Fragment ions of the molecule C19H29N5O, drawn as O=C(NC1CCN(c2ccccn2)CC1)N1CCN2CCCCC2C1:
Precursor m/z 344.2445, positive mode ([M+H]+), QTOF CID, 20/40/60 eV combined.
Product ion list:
[141.1390, 1000] = C8H17N2+
[204.1136, 504] = C11H14N3O+
[107.0608, 170] = C6H7N2+
[139.1233, 115] = C8H15N2+
[98.0968, 81] = C6H12N+
[133.0764, 79] = C8H9N2+
[161.1076, 72] = C10H13N2+
[344.2453, 65] = C19H30N5O+
[167.1184, 58] = C9H15N2O+
[78.0339, 24] = C5H4N+
[159.0912, 21] = C10H11N2+
